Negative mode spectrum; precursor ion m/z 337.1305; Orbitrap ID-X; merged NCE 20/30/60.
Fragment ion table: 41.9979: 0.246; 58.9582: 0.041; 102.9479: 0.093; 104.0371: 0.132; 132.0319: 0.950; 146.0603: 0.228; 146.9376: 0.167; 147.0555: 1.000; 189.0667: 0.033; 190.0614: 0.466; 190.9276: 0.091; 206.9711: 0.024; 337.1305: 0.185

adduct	[M-H]-
formula	C18H18N4O3
smiles	COc1ccn2ncc(C(=O)NC(Cc3ccccc3)C(N)=O)c2c1
